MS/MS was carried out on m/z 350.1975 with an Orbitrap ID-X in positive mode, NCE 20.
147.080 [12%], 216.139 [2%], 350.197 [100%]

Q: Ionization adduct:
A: [M+H]+
Q: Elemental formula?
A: C20H23N5O
Q: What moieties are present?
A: amide; benzene ring; pyridine; piperazine
Q: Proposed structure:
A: c1(N2CCN(C(=O)c3ccc(C(C)C)cc3)CC2)cccc2nncn12
